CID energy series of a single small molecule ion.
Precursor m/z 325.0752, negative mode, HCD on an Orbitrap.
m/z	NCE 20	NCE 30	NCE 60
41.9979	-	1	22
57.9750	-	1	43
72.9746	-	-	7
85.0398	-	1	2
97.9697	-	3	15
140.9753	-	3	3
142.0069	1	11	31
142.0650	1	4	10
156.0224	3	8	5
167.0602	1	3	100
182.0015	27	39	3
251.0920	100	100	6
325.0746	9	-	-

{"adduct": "[M-H]-", "formula": "C16H14N4O2S", "smiles": "c12ccccc1ccc(NC(=O)CSc1nc(=O)c(C)n[nH]1)c2"}
